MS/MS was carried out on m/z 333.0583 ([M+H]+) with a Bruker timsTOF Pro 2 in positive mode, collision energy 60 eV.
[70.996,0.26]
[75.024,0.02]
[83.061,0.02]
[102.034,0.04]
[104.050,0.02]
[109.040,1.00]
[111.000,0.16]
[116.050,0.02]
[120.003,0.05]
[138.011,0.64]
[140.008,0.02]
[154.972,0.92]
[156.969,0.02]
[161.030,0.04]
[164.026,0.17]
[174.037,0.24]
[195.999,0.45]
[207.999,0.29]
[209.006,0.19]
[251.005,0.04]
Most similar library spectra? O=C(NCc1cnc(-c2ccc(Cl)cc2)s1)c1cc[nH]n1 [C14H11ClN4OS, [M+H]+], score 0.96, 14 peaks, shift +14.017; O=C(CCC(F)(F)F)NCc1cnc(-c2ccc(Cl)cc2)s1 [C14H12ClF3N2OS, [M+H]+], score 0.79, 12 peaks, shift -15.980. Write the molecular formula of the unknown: C15H13ClN4OS. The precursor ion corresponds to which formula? C15H14ClN4OS+. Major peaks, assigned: 251.005 C11H8ClN2OS+; 207.999 C10H7ClNS+; 195.999 C9H7ClNS+; 174.037 C10H8NS+; 161.030 C9H7NS+; 111.000 C6H4Cl+; 109.040 C5H5N2O+. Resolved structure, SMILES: c1nc(-c2ccc(Cl)cc2)sc1CNC(=O)c1ccnn1C.
